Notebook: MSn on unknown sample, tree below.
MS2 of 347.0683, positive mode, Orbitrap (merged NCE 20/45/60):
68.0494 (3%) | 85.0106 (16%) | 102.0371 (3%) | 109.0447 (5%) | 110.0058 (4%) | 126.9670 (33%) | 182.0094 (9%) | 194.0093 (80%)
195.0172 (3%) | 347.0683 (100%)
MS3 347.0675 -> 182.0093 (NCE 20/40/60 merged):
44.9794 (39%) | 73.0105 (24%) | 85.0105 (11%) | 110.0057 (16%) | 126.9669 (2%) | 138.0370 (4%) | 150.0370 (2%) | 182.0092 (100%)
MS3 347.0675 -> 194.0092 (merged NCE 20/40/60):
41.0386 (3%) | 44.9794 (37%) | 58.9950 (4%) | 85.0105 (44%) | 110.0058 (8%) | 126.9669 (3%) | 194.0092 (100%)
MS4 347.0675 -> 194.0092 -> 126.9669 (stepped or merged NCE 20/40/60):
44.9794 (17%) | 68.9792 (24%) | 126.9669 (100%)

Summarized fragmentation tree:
C17H16FN2OS2+ -(C9H8FNO)-> C8H8NS2+
C17H16FN2OS2+ -(C8H8FNO)-> C9H8NS2+
Q: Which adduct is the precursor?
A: [M+H]+
Q: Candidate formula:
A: C17H15FN2OS2
Q: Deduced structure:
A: c1ccc(-c2nc(C)c(CNC(=O)Cc3ccccc3F)s2)s1
